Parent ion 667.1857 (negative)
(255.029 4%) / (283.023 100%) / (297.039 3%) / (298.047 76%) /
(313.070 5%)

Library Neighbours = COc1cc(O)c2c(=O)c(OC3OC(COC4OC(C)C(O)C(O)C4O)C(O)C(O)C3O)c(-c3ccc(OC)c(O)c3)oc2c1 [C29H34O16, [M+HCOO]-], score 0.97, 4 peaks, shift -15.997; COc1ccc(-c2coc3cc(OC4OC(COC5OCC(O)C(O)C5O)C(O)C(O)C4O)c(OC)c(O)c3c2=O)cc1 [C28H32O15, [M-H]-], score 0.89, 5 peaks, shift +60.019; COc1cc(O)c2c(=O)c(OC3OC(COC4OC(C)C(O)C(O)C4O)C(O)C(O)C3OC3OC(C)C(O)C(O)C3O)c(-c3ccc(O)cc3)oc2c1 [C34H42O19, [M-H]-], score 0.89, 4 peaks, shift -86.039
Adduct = [M+HCOO]-
Neutral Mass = 622.1898
Formula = C29H34O15
Rdbe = 13
Class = Phenylpropanoids and polyketides > Flavonoids > Flavonoid glycosides
Np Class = Shikimates and Phenylpropanoids; Flavonoids
Smiles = COc1ccc(-c2cc(=O)c3c(O)c(OC)c(OC4OC(COC5OC(C)C(O)C(O)C5O)C(O)C(O)C4O)cc3o2)cc1
Name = Pectolinarin
Reported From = Cirsium japonicum, Linaria vulgaris, Cirsium rhinoceros and 4 more
Instrument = Orbitrap ID-X
Collision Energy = 60% (normalized)
